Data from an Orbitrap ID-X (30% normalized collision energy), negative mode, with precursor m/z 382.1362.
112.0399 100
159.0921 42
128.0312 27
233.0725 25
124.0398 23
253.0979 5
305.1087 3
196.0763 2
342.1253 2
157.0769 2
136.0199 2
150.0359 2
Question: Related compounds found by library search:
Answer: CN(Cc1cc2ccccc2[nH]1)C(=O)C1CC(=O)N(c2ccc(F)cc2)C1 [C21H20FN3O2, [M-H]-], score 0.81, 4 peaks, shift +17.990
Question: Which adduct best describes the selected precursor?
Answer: [M-H]-
Question: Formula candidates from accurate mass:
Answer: C10H21F4N5O6 (+1.8 ppm), C21H19F2N3O2 (-2.8 ppm), C10H23FN9O2PS (+4.6 ppm); 52 CHNOPSFCl formulas within 5 ppm
Question: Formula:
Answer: C21H19F2N3O2
Question: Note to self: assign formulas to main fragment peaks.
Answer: 253.0979 C15H13N2O2-, 159.0921 C10H11N2-, 128.0312 C6H4F2N-, 124.0398 C6H6NO2-, 112.0399 C5H6NO2-
Question: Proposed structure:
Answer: CN(Cc1cc2ccccc2[nH]1)C(=O)C1CC(=O)N(c2c(F)cccc2F)C1
Question: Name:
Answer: 1-(2,6-difluorophenyl)-N-[(1H-indol-2-yl)methyl]-N-methyl-5-oxopyrrolidine-3-carboxamide
